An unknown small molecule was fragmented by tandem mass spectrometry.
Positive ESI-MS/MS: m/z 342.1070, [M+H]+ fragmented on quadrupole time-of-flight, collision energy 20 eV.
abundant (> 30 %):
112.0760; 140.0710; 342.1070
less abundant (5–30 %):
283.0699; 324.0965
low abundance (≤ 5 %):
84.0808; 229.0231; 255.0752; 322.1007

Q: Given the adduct [M+H]+, what is the neutral mass? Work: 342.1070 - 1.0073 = 341.0997 Da.
Mass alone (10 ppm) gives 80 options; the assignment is C15H14F3N3O3, error +2.9 ppm, RDBE 9.
Reading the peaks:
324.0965 C15H13F3N3O2+, loss of water (H2O)
283.0699 C13H10F3N2O2+, loss of C2H5NO
112.0760 C6H10NO+, loss of C9H5F3N2O2
Proposed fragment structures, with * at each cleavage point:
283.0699 *C1(c2nc(-c3ccccc3OC(F)(F)F)no2)CCC1
112.0760 *C1(C(=O)NC)CCC1
Conclusion: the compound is CNC(=O)C1(c2nc(-c3ccccc3OC(F)(F)F)no2)CCC1, formula C15H14F3N3O3.
